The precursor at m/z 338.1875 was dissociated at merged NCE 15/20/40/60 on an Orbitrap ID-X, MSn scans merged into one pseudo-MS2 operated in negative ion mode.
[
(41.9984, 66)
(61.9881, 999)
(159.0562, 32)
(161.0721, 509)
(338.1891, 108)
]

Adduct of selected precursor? [M-H]-
Possible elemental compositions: C20H25N3O2 (+0.3 ppm), C17H29ClF3N (+2.1 ppm), C12H29N5O4S (+2.2 ppm); 14 CHNOPSFCl formulas within 5 ppm
Deduce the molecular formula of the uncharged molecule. C20H25N3O2
Canonical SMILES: O=C(Nc1ccc2c(c1)C(=O)NCC2)NC1CC2CC1C1CCCC21
